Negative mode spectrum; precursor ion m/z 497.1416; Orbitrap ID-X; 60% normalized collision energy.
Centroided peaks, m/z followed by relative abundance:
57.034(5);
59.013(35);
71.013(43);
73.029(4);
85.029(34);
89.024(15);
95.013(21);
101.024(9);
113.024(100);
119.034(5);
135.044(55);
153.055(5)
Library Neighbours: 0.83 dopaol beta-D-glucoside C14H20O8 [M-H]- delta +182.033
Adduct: [M+Cl]-
Formula: C20H30O12
Fragments: 135.044 C8H7O2-; 113.024 C5H5O3-; 101.024 C4H5O3-; 95.013 C5H3O2-; 89.024 C3H5O3-; 85.029 C4H5O2-; 71.013 C3H3O2-; 59.013 C2H3O2-
Class: Organic oxygen compounds / Organooxygen compounds
Np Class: Shikimates and Phenylpropanoids > Phenylethanoids (C6-C2) > Phenylethanoids
Name: Verbasoside
Smiles: CC1OC(OC2C(O)C(CO)OC(OCCc3ccc(O)c(O)c3)C2O)C(O)C(O)C1O
Reported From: Rehmannia glutinosa, Barleria strigosa, Phyla dulcis, Lippia alba, among others
